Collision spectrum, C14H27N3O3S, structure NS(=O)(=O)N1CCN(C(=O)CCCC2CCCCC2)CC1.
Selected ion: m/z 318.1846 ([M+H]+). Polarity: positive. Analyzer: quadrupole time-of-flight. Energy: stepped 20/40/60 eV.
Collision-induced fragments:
HIGH (over 30%): m/z 87.0922; 135.1178; 166.0654; 239.2126
MID (5 to 30%): m/z 67.0548; 77.0392; 79.0547; 93.0706; 107.0864; 149.0389; 219.1473; 318.1855
